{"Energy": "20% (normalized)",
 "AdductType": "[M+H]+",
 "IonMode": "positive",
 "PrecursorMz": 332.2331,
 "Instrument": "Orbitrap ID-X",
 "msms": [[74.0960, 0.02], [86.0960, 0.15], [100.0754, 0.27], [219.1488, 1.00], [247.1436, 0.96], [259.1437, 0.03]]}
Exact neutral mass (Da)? 331.2260
Candidate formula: C19H29N3O2
Which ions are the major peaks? 259.1437 C15H19N2O2+; 247.1436 C14H19N2O2+; 219.1488 C13H19N2O+; 100.0754 C5H10NO+; 86.0960 C5H12N+
double_bond_equivalents: 7
Can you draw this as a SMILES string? CCN(CC)C(=O)NC(Cc1ccccc1)C(=O)N1CCCCC1
